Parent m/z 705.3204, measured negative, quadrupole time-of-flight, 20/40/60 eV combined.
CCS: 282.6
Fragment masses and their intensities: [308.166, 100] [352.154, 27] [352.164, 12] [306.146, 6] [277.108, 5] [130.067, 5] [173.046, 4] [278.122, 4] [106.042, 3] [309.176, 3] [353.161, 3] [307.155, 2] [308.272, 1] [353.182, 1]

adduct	[2M-H]-
formula	C21H23NO4
fragments	352.154 C21H22NO4-; 308.166 C20H22NO2-; 130.067 C9H8N-; 106.042 C7H6O-
groups	carboxylic acid; amide; benzene ring; piperidine
smiles	CCOc1ccc(C(=O)N2CCC(C(=O)O)(c3ccccc3)CC2)cc1
name	1-(4-ethoxybenzoyl)-4-phenylpiperidine-4-carboxylic acid
